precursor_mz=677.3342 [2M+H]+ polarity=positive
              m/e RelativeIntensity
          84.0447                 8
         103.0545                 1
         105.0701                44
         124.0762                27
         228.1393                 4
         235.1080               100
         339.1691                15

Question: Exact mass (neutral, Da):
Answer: 338.1630
Question: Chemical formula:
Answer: C20H22N2O3
Question: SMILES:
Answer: C1(=O)CCC(C(=O)Nc2ccc(OC(C)c3ccccc3)cc2C)N1
Question: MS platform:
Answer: Bruker timsTOF Pro 2
Question: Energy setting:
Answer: 40 eV
Question: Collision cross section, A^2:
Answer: 259.0
